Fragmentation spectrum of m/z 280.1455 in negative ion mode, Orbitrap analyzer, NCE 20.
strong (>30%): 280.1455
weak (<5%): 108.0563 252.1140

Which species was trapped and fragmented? [M-H]-. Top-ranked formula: C17H19N3O. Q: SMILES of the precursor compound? Cc1ncc(NC(=O)C2(Cc3ccccc3)CCC2)cn1.
